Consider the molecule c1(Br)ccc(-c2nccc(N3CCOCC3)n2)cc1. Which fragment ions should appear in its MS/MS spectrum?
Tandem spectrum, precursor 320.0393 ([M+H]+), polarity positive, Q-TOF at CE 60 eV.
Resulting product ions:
strong (>30%): 181.961 232.972 [C10H6BrN2+] 112.077 205.961 139.087
medium (5-30%): 320.040 [C14H15BrN3O+] 234.987 [C10H8BrN2+] 156.068 [C10H8N2+] 155.061 [C10H7N2+] 210.103 [C13H12N3+] 276.015 [C12H11BrN3+] 84.082 103.042 240.114 [C14H14N3O+] 249.001 183.093 196.087 [C12H10N3+] 184.087 [C11H10N3+] 129.057 95.061
